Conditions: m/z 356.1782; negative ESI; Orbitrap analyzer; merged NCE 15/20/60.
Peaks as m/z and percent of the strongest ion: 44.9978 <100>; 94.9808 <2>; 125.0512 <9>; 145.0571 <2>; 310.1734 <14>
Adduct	[M+HCOO]-
Neutral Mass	311.1809
Candidate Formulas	C19H22FN3 (+0.7 ppm), C10H25N5O6 (-1.6 ppm), C16H23F2N3O (-3.0 ppm); 8 CHNOPSFCl formulas within 5 ppm
Formula	C16H23F2N3O
Precursor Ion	C17H24F2N3O3-
Rdbe	6
Smiles	Cc1cc(C(F)F)nn1CC(=O)NC(C)C1CC2CCC1C2
